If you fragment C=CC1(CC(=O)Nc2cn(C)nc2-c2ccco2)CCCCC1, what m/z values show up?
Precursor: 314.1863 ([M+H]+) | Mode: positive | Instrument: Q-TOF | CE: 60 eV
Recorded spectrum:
176.083;100,131.061;89,158.072;58,119.061;43,117.047;37,162.067;33,81.071;29,134.072;27,95.037;26,93.045;24,104.051;23,121.040;23,79.055;21,107.061;21,147.056;20,159.056;20
Collision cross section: 179.5
